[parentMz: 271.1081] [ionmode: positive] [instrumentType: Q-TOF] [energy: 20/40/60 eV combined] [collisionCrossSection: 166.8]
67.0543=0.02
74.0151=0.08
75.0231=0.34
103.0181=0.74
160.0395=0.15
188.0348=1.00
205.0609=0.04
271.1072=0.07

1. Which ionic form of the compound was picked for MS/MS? [M+H]+
2. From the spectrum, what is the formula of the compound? C15H14N2O3
3. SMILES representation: CN1C(=O)c2ccc(C(=O)N3CC4(CC4)C3)cc2C1=O
